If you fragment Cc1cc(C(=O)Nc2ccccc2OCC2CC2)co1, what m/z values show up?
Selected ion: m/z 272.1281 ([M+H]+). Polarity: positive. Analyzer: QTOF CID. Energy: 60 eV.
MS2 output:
- 109.029/100 = C6H5O2+
- 81.034/42 = C5H5O+
- 80.049/11 = C5H6N+
- 91.055/3 = C7H7+
- 77.039/3 = C6H5+
- 108.045/2 = C6H6NO+
